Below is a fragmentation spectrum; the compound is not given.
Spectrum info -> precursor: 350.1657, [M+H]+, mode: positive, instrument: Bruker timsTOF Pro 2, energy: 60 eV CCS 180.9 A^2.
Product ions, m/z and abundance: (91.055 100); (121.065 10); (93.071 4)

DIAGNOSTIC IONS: 91.055 = benzyl/tropylium
FORMULA: C16H23N5O2S
SMILES: COc1ccccc1CN(C)C(=O)CSc1nnnn1CC(C)C
NAME: N-[(2-methoxyphenyl)methyl]-N-methyl-2-{[1-(2-methylpropyl)-1H-1,2,3,4-tetrazol-5-yl]sulfanyl}acetamide
